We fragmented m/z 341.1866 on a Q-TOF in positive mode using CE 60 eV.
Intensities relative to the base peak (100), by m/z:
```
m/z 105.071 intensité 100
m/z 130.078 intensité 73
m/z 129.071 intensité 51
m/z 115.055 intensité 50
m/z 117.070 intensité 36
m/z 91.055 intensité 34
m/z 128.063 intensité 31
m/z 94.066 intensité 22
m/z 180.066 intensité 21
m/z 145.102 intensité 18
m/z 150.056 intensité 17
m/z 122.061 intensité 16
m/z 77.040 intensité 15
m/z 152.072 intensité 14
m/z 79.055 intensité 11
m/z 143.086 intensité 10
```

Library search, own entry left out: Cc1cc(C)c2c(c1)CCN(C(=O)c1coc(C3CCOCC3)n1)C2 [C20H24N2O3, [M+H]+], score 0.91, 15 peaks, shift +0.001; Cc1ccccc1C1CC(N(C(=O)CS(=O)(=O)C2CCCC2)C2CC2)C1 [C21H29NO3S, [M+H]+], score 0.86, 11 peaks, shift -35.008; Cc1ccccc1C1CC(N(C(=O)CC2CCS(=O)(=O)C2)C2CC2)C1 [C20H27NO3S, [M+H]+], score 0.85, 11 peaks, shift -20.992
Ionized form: [M+H]+
Which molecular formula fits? C20H24N2O3
Assign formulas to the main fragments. 130.078 C10H10+; 129.071 C10H9+; 117.070 C9H9+; 115.055 C9H7+; 105.071 C8H9+
Which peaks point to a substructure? 91.055 = benzyl/tropylium
What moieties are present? amide; benzene ring; pyrrolidine
Library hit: 4-[2-(2-methylphenyl)pyrrolidine-1-carbonyl]-2-(oxan-4-yl)-1,3-oxazole
Tentative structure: Cc1ccccc1C1CCCN1C(=O)c1coc(C2CCOCC2)n1
